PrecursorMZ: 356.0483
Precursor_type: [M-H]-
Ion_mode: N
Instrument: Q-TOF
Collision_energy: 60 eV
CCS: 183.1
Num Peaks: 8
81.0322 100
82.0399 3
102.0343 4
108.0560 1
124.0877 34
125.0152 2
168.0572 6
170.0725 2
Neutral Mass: 357.0550
Precursor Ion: C14H15ClN3O4S-
Fragments: 124.0877 C6H10N3-, 82.0399 C3H4N3-
Formula: C14H16ClN3O4S
Rdbe: 8
Groups: carboxylic acid, aniline nitrogen, sulfonamide, benzene ring, pyrazole, aryl chloride
Smiles: Cc1c(Cl)cc(S(=O)(=O)Nc2ccn(C(C)C)n2)cc1C(=O)O
Name: 3-chloro-2-methyl-5-{[1-(propan-2-yl)-1H-pyrazol-3-yl]sulfamoyl}benzoic acid
